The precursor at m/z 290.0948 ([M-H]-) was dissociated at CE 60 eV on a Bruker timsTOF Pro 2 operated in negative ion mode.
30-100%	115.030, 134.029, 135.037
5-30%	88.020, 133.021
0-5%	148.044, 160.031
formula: C14H14FN3O3
smiles: O=C(O)C1CCCN(C(=O)c2cc(F)cc3[nH]cnc23)C1
